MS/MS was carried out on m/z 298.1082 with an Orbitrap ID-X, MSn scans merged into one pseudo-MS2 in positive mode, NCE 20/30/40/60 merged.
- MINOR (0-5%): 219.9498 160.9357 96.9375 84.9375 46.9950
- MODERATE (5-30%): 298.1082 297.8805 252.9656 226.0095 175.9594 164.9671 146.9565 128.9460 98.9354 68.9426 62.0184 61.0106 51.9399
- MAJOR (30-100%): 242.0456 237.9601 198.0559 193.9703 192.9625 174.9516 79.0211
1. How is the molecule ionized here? [M+Na]+
2. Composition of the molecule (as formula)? C12H21NO4S
3. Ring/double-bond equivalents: 3
4. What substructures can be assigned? ester; carbamate; thioether
5. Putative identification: Ethyl N-Boc-2-thiomorpholinecarboxylate
6. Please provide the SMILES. CCOC(=O)C1CN(C(=O)OC(C)(C)C)CCS1
